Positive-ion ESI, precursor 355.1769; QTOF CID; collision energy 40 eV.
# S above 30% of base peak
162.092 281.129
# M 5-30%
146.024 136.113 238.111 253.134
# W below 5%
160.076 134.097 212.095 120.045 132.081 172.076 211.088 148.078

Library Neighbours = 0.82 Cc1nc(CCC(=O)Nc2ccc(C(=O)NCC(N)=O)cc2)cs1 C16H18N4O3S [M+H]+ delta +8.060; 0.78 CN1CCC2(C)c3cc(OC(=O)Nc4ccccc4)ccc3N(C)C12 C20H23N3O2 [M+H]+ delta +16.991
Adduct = [M+H]+
Formula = C19H22N4O3
Smiles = O=C(NCC(N)=O)c1cccc(NC(=O)c2cc(C)n(C3CC3)c2C)c1
